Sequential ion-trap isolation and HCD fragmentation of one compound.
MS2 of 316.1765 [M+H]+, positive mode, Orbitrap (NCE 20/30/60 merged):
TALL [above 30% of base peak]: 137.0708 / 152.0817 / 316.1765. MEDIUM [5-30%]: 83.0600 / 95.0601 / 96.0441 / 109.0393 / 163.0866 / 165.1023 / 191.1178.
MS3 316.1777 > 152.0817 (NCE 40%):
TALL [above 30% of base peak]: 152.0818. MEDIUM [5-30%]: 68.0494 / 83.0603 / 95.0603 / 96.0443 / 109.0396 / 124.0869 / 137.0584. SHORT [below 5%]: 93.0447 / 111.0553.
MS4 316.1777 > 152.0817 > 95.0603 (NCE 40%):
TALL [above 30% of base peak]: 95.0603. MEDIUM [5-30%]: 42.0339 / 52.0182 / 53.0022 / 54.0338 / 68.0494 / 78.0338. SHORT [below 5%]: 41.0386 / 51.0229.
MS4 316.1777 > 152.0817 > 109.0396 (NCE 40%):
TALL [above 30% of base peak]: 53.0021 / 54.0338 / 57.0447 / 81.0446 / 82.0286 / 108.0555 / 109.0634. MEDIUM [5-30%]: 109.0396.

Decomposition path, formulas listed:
C16H22N5O2+ -(C9H12N2O)-> C7H10N3O+ -(C2H3NO)-> C5H7N2+
C16H22N5O2+ -(C9H12N2O)-> C7H10N3O+ -(C2H5N)-> C5H5N2O+
formula	C16H21N5O2
smiles	CCOc1cccc(N2CCN(c3nccc(OC)n3)CC2)n1
